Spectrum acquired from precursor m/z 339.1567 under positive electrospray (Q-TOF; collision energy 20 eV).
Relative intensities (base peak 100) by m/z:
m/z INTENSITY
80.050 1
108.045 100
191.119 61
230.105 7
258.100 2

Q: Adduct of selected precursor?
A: [M+H]+
Q: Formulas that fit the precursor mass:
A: C17H18N6O2 (+0.9 ppm), C14H22ClF3N4 (+2.7 ppm), C15H28FO3PS (+4.0 ppm); 54 CHNOPSFCl formulas within 10 ppm
Q: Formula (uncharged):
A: C17H18N6O2
Q: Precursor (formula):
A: C17H19N6O2+
Q: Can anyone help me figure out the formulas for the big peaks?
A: 230.105 C11H12N5O+, 191.119 C11H15N2O+, 108.045 C6H6NO+
Q: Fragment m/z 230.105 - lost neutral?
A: C6H7NO
Q: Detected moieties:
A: amide; piperidine; pyrimidine
Q: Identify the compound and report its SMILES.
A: c1cc(C(=O)N2CCCCC2c2nc(-c3ncccn3)no2)n(C)c1
Q: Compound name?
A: 2-{5-[1-(1-methyl-1H-pyrrole-2-carbonyl)piperidin-2-yl]-1,2,4-oxadiazol-3-yl}pyrimidine
